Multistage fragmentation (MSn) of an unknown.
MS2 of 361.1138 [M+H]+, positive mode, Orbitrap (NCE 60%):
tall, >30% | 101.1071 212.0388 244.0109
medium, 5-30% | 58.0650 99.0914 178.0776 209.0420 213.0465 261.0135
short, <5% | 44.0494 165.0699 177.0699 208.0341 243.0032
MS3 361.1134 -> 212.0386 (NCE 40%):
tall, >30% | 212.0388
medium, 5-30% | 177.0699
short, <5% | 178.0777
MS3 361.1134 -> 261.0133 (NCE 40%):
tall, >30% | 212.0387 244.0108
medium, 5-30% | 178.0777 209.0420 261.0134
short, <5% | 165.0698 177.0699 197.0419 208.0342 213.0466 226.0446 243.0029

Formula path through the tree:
C19H22ClN2OS+ -(C5H13N2OS)-> C14H9Cl+
C19H22ClN2OS+ -(C5H12N2)-> C14H10ClOS+
Which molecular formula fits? C19H21ClN2OS. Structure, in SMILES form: CN1CCN(C2Cc3ccccc3[S+]([O-])c3ccc(Cl)cc32)CC1.
